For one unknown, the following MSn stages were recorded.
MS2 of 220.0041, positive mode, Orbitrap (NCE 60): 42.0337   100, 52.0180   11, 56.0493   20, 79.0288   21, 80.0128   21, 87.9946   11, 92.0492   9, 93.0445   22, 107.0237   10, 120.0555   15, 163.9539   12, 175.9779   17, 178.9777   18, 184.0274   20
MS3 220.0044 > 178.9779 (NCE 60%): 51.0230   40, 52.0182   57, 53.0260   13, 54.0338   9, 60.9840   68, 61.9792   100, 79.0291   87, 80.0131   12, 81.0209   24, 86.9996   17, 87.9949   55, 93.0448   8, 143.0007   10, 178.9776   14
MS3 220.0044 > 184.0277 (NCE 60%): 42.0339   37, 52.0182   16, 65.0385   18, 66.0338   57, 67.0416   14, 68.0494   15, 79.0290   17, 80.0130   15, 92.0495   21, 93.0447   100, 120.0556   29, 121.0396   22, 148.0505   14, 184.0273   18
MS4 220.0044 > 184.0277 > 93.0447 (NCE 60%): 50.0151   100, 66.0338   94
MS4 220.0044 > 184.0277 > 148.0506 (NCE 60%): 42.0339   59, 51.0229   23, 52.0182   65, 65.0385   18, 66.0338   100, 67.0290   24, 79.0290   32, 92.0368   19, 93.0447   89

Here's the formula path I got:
C7H8Cl2N3O+ -(C2H3N)-> C5H5Cl2N2O+
C7H8Cl2N3O+ -(ClH)-> C7H7ClN3O+ -(ClH)-> C7H6N3O+
adduct: [M+H]+
formula: C7H7Cl2N3O
smiles: CN1CCOc2c(Cl)nnc(Cl)c21
name: 5,8-DICHLORO-3,4-DIHYDRO-4-METHYL-2H-PYRIDAZINO[4,5-B][1,4]OXAZINE
